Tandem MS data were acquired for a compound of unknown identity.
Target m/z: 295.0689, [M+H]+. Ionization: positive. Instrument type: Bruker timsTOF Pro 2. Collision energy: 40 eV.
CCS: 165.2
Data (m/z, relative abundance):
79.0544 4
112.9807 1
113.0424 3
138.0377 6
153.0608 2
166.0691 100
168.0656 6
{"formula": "C12H14N4OS2", "smiles": "O=C(NCCc1nc2c(s1)CCCC2)c1cnsn1"}
